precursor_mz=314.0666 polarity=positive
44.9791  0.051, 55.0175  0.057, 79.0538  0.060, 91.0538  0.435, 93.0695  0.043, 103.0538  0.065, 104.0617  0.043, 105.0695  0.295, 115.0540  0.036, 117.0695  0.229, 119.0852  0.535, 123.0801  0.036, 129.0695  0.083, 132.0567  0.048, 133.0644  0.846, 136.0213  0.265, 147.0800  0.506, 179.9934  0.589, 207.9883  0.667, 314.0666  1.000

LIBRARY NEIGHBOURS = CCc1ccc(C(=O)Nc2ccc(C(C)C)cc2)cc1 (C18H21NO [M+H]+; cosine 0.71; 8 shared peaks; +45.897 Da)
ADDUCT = [M+H]+
FORMULA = C17H15NOS2
FRAGMENTS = 207.9883 C9H6NOS2+; 179.9934 C8H6NS2+; 147.0800 C10H11O+; 133.0644 C9H9O+; 119.0852 C9H11+
SMILES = Cc1ccc(C(=O)CSc2nc3ccccc3s2)c(C)c1
INSTRUMENT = Orbitrap ID-X
COLLISION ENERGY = stepped or merged NCE 20/30/60
